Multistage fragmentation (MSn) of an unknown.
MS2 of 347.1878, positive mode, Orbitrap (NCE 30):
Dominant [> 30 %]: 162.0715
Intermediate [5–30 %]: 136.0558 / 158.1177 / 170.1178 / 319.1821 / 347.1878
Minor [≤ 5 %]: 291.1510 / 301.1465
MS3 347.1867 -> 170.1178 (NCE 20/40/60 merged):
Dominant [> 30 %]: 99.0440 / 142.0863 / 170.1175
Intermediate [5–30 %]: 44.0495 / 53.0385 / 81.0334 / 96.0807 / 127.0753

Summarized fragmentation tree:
C18H24FN4O2+ -(C9H8FN3)-> C9H16NO2+
1. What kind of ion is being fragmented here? [M+H]+
2. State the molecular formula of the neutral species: C18H23FN4O2
3. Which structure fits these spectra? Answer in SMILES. CCOC(=O)C1CCN(Cc2nnn(-c3ccc(F)cc3)c2C)CC1
4. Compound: ETHYL 1-{[1-(4-FLUOROPHENYL)-5-METHYL-1H-1,2,3-TRIAZOL-4-YL]METHYL}PIPERIDINE-4-CARBOXYLATE
